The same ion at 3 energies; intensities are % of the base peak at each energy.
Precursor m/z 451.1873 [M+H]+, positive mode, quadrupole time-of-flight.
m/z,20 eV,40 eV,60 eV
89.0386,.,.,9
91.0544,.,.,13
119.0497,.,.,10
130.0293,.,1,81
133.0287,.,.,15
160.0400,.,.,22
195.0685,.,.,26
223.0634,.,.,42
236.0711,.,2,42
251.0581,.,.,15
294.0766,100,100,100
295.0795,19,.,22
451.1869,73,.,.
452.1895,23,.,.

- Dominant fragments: 294.0766 C17H12NO4+; 236.0711 C15H10NO2+; 223.0634 C14H9NO2+; 160.0400 C9H6NO2+; 133.0287 C8H5O2+; 130.0293 C8H4NO+; 119.0497 C8H7O+; 91.0544 C7H7+
- Candidate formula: C25H26N2O6
- Identify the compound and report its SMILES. CCOC(=O)C1CCCN(C(=O)c2cc(CN3C(=O)c4ccccc4C3=O)ccc2OC)C1
